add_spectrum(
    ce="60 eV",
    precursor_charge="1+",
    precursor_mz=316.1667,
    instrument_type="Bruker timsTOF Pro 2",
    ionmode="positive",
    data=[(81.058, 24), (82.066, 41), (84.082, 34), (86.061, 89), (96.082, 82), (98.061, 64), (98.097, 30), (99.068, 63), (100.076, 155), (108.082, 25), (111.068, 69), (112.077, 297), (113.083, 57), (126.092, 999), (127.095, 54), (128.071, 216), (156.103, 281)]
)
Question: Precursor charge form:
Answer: [M+H]+
Question: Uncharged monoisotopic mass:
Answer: 315.1583
Question: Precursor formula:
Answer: C17H22N3O3+
Question: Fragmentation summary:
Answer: 156.103 C8H14NO2+, 128.071 C6H10NO2+, 126.092 C7H12NO+, 112.077 C6H10NO+, 100.076 C5H10NO+
Question: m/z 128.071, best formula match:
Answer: C6H10NO2+
Question: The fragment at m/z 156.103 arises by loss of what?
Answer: C9H8N2O
Question: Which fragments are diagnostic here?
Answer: 100.076 = methylene-morpholinium
Question: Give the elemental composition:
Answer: C17H21N3O3
Question: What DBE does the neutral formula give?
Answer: 9
Question: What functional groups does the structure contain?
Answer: tertiary amine, benzene ring, morpholine
Question: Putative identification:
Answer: rac-5-{[(4aR,8aR)-octahydropyrano[3,4-b][1,4]oxazin-1-yl]methyl}-3-(4-methylphenyl)-1,2,4-oxadiazole
Question: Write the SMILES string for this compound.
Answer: Cc1ccc(-c2noc(CN3CCOC4COCCC43)n2)cc1
